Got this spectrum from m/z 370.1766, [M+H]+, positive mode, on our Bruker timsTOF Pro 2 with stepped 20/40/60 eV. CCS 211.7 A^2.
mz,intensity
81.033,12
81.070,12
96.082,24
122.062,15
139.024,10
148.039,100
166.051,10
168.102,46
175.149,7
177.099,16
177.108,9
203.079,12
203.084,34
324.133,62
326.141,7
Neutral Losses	C2H6O (ethanol) to 324.133
Formula	C20H23N3O4
Smiles	[nH]1c(C)c(C(=O)OCC)c(C)c1C(=O)Nc1cccc(N2CCCC2=O)c1
